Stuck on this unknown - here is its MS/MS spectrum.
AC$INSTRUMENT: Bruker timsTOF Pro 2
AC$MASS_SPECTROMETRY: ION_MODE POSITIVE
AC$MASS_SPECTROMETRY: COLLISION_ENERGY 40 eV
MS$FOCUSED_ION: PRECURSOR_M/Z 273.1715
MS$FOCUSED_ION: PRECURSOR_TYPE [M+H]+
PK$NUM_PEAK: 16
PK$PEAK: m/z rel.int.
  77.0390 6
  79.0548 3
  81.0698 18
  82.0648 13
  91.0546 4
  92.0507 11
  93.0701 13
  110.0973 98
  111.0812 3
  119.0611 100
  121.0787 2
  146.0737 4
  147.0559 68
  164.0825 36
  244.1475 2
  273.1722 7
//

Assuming [M+H]+, what neutral mass results? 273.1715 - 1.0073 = 272.1642 Da.
Candidate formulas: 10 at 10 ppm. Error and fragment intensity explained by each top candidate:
C15H20N4O +1.9 ppm, 99%
C12H21FN4O2 -2.3 ppm, 47%
C13H25N2O2P -4.2 ppm, 47%
C8H17FN10 +7.5 ppm, 79%
C15H20N4O explains m/z 146.0737 as C8H8N3+, a fragment for which C8H17FN10 has no subformula.
Final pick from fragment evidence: C15H20N4O, at +1.9 ppm, RDBE 8.
How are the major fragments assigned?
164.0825 C8H10N3O+, loss of C7H11N
147.0559 C8H7N2O+, loss of C7H14N2
119.0611 C7H7N2+, loss of C8H14N2O
110.0973 C7H12N+, loss of C8H9N3O
93.0701 C7H9+, loss of C8H12N4O
82.0648 C5H8N+, loss of C10H13N3O
81.0698 C6H9+, loss of C9H12N4O
Structural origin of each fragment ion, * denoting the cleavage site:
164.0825 *NC(=O)c1ccnc2c1CCN2
147.0559 *C(=O)c1ccnc2c1CCN2
119.0611 *c1ccnc2c1CCN2
110.0973 *C12CCCC1NCC2
Annotation: C1Cc2c(C(=O)NC34CCCC3NCC4)ccnc2N1, C15H20N4O
